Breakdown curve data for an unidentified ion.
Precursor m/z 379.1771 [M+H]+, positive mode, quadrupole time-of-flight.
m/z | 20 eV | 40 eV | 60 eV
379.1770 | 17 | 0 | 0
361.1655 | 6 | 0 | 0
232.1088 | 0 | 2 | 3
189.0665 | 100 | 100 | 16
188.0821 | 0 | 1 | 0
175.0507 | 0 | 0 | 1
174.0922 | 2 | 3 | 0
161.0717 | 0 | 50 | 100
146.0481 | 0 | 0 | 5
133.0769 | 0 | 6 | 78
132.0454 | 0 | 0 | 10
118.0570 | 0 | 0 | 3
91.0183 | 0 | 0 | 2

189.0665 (C10H9N2O2+) rules the low-energy spectrum, and 161.0717 (C9H9N2O+) rules the high-energy one.
- Assign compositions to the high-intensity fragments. 189.0665 C10H9N2O2+; 161.0717 C9H9N2O+; 133.0769 C8H9N2+; 132.0454 C8H6NO+
- Which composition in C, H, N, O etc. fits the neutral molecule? C21H22N4O3
- Translate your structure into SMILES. CC1CC(NC(=O)c2ccc3oc(N(C)C)nc3c2)C(=O)N1c1ccccc1
